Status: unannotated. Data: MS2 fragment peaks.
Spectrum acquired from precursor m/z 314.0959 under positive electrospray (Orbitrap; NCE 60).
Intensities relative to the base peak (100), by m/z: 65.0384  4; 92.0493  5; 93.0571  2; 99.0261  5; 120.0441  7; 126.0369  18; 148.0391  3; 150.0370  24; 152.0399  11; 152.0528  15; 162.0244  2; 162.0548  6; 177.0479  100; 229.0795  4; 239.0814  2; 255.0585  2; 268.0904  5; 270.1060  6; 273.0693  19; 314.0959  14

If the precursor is [M+H]+, then M = 314.0959 - 1.0073 = 313.0886 Da.
5 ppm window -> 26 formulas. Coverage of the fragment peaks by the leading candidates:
C16H15N3O2S +0.4 ppm, 100%
C9H15N9S2 -1.8 ppm, 88%
C11H16ClN7S +3.1 ppm, 89%
C13H16FN3O3S -3.2 ppm, 100%
Equal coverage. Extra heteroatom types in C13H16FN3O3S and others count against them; C16H15N3O2S stands (+0.4 ppm, RDBE 11).
Fragment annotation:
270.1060 C15H16N3S+, loss of carbon dioxide (CO2)
268.0904 C15H14N3S+, loss of formic acid (or H2O + CO) (CH2O2)
177.0479 C9H9N2S+, loss of C7H7NO2
120.0441 C7H6NO+, loss of C9H10N2OS
92.0493 C6H6N+, loss of C10H10N2O2S
Which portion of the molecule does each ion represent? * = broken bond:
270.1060 *c1ccc(Nc2nc(C)nc3sc(C)c(C)c23)cc1
268.0904 *c1ccc(Nc2nc(C)nc3sc(C)c(C)c23)cc1
177.0479 *c1nc(C)nc2sc(C)c(C)c12
120.0441 *Nc1ccc(C(*)=O)cc1
Our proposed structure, Cc1nc(Nc2ccc(C(=O)O)cc2)c2c(C)c(C)sc2n1, matches the formula C16H15N3O2S.
